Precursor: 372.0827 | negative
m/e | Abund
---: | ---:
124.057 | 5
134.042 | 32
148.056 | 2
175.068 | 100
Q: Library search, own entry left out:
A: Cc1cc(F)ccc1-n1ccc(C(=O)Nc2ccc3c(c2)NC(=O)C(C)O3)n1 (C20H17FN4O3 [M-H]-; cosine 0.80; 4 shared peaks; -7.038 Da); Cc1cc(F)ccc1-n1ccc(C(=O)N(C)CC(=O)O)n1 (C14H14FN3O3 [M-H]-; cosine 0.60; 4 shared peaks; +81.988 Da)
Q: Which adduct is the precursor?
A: [M-H]-
Q: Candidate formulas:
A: C18H16FN3O3S (+0.9 ppm), C21H12F5N (+2.6 ppm), C14H25Cl2NO4S (+4.9 ppm), C19H17FNO4P (+5.5 ppm); 128 CHNOPSFCl formulas within 10 ppm
Q: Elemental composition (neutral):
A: C18H16FN3O3S
Q: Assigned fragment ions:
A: 175.068 C10H8FN2-
Q: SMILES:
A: Cc1cc(F)ccc1-n1ccc(C(=O)NC(CC(=O)O)c2ccsc2)n1
Q: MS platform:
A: Bruker timsTOF Pro 2
Q: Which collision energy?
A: 40 eV
Q: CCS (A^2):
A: 193.7
